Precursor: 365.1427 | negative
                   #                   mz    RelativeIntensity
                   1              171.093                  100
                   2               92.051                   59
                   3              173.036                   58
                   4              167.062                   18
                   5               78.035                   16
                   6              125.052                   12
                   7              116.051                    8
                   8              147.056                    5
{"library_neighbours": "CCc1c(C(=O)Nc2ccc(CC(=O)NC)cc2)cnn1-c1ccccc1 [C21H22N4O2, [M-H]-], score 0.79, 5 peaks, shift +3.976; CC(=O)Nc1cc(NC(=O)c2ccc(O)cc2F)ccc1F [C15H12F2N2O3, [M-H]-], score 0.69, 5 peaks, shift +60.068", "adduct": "[M-H]-", "formula": "C20H19FN4O2", "fragments": "173.036 C9H5N2O2-; 171.093 C11H11N2-; 167.062 C8H8FN2O-; 92.051 C6H6N-; 78.035 C5H4N-", "groups": "amide; benzene ring; pyrazole; aryl fluoride", "smiles": "CCc1c(C(=O)Nc2ccc(F)c(NC(C)=O)c2)cnn1-c1ccccc1", "instrument": "Bruker timsTOF Pro 2", "collision_energy": "40 eV", "ccs": "194.4"}
